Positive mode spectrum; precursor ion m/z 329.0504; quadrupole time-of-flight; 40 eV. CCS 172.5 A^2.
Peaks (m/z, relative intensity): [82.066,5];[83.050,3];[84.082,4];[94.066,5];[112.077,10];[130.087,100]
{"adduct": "[M+H]+", "formula": "C13H17BrN2O3", "smiles": "O=C(CN1CC(O)CC1CO)Nc1ccc(Br)cc1"}
